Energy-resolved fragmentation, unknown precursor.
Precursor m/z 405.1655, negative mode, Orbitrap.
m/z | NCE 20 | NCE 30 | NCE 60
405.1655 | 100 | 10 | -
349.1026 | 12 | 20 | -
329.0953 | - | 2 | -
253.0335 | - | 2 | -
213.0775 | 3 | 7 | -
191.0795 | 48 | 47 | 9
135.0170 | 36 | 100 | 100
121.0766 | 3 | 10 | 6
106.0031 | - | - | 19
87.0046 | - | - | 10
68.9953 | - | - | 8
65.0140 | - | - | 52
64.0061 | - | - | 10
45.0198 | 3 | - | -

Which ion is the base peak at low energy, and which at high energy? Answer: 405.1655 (C19H20F3N6O-) and 135.0170 (C4H2F3N2-), respectively.
Adduct: [M-H]-
Formula: C19H21F3N6O
Smiles: Cc1cc(C)n(-c2ccc(NC(=O)c3cnn(C(C)(C)C)c3C(F)(F)F)cn2)n1
